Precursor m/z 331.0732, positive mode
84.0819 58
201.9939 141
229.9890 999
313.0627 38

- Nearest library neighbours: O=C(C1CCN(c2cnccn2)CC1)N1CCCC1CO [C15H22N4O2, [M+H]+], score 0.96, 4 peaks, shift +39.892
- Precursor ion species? [M+H]+
- Neutral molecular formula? C14H13F3N2O2S
- Note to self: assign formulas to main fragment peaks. 313.0627 C14H12F3N2OS+, 229.9890 C9H3F3NOS+, 201.9939 C8H3F3NS+, 84.0819 C5H10N+
- Connectivity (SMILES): O=C(c1cccc2sc(C(F)(F)F)nc12)N1CCCC1CO
- Name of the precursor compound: [(2S)-1-[2-(trifluoromethyl)-1,3-benzothiazole-4-carbonyl]pyrrolidin-2-yl]methanol
- Instrument: Bruker timsTOF Pro 2
- CE: 40 eV
- Collision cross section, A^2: 167.0
